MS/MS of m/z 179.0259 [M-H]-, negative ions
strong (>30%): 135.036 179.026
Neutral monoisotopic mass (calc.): 180.0335. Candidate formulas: C8H5FN2O2 (-1.8 ppm), C11H4N2O (+4.5 ppm), C9H9O2P (-4.7 ppm). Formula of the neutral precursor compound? C8H5FN2O2. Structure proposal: O=C(O)c1cc(F)cc2[nH]cnc12. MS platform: Orbitrap ID-X. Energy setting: NCE 20%.
